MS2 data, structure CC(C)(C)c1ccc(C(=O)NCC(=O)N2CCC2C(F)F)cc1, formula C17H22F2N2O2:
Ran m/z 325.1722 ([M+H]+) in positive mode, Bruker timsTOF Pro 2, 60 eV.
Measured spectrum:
77.0393 ... 59
79.0552 ... 44
80.0319 ... 23 = C2H4F2N+
90.0467 ... 31
91.0548 ... 302
93.0706 ... 45
103.0551 ... 50
105.0705 ... 357
108.0626 ... 49 = C4H8F2N+
115.0547 ... 65 = C9H7+
117.0704 ... 135 = C9H9+
118.0782 ... 570 = C9H10+
131.0502 ... 23
131.0861 ... 61
133.1019 ... 148
146.0730 ... 427 = C10H10O+
161.0968 ... 999
CCS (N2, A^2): 255.1
